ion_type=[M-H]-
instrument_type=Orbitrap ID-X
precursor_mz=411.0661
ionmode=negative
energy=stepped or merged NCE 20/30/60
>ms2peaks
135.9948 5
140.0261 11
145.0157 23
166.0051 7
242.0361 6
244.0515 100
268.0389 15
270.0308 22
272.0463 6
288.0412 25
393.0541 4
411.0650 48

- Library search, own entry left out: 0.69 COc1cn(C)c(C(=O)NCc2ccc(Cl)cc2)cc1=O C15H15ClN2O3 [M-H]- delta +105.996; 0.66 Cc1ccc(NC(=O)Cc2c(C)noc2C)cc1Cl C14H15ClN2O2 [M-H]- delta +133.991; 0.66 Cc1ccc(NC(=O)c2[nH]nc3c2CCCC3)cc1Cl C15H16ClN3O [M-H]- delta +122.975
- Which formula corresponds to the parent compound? C22H18Cl2N2O2
- Product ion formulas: 393.0541 C22H15Cl2N2O-; 272.0463 C15H11ClNO2-; 270.0308 C15H9ClNO2-; 244.0515 C14H11ClNO-; 242.0361 C14H9ClNO-; 166.0051 C8H5ClNO-; 145.0157 C8H3NO2-; 140.0261 C7H7ClN-
- Which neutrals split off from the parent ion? H2O (water) to 393.0541
- Translate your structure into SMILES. O=C(NCc1ccc(Cl)cc1)c1ccccc1C(=O)NCc1ccc(Cl)cc1
- Name: N~1~,N~2~-bis(4-chlorobenzyl)phthalamide
